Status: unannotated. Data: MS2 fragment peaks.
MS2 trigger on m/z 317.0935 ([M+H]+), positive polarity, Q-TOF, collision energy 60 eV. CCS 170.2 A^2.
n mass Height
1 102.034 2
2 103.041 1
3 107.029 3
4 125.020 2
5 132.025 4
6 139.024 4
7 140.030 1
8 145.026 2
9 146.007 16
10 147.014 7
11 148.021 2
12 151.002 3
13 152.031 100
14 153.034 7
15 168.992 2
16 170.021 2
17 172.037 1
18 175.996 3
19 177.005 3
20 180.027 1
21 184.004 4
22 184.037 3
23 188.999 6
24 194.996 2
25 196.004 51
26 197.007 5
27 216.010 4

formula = C14H15F3N2OS
smiles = CC(C)(C)NC(=O)CSc1ccc(C#N)c(C(F)(F)F)c1
